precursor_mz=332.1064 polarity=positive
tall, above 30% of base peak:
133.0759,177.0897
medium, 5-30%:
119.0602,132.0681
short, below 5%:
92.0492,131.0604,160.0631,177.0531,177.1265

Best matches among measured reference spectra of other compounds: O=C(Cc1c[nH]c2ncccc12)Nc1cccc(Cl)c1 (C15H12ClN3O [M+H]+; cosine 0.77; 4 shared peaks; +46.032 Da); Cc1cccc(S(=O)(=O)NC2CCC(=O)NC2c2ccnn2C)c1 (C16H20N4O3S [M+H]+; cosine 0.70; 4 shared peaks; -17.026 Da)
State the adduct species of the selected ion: [M+H]+
Empirical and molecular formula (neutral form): C16H17N3O3S
Best-matching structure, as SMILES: C1Nc2ccccc2N(S(=O)(=O)c2ccc(C)cc2)C1C(N)=O
Identified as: 1-[(4-methylphenyl)sulfonyl]-1,2,3,4-tetrahydro-2-quinoxalinecarboxamide
MS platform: Orbitrap ID-X
Collision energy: NCE 15/20/60 merged
